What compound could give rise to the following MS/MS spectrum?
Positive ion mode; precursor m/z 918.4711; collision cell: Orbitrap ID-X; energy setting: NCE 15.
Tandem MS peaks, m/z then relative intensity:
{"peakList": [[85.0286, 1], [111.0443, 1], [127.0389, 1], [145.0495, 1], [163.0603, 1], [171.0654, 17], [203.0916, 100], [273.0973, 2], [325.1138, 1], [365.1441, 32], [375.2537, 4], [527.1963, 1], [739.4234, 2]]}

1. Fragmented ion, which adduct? [M+NH4]+
2. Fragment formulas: 375.2537 C23H35O4+, 365.1441 C15H25O10+, 203.0916 C9H15O5+, 171.0654 C8H11O4+
3. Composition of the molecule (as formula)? C44H68O19
4. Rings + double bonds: 11
5. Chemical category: Steroids and steroid derivatives / Steroid lactones
6. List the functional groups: ester, lactone, alcohol, methoxy, glycoside, steroid-type tetracycle
7. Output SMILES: COC1CC(OC2CCC3(C)C(CCC4C3CCC3(C)C(C5=CC(=O)OC5)C(OC(C)=O)CC43O)C2)OC(C)C1OC1OC(COC2OC(CO)C(O)C(O)C2O)C(O)C(O)C1O
8. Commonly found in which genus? Nerium
